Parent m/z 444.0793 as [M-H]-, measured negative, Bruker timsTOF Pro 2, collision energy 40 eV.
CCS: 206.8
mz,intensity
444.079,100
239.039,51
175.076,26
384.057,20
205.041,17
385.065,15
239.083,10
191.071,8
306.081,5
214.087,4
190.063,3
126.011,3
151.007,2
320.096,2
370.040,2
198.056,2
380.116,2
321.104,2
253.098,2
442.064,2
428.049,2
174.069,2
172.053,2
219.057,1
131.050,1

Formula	C21H20ClN3O4S
Groups	ester; methoxy; aniline nitrogen; sulfonamide; benzene ring; pyrazole; aryl chloride
Smiles	n1(-c2ccc(Cl)cc2)nc(C)cc1NS(=O)(=O)c1ccc(C2(C(=O)OC)CC2)cc1
